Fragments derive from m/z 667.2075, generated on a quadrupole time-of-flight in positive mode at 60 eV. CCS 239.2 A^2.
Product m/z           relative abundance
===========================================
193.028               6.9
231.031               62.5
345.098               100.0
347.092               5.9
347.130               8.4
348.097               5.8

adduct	[2M+Na]+
formula	C16H19ClN2O3
